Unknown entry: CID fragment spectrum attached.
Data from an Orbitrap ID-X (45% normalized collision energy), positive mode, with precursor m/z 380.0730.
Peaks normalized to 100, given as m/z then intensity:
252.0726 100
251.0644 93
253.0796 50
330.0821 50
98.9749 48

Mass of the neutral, [M+H-H2O]+ basis: 380.0730 + 17.0033 = 397.0763 Da
Elemental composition C19H16ClN5OS (-0.3 ppm, RDBE 14), picked from 95 formulas within 5 ppm.
Working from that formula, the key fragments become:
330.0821 C18H12N5S+, loss of CH3Cl
253.0796 C15H13N2S+, loss of C4H2ClN3
252.0726 C15H12N2S+, loss of C4H3ClN3
251.0644 C15H11N2S+, loss of C4H4ClN3
Solution: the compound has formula C19H16ClN5OS and SMILES CC(O)(C#Cc1ccc2c(c1)N(c1nc(N)ncc1Cl)CC2)c1nccs1.
Molecule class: Organic nitrogen compounds > Organonitrogen compounds > Amines
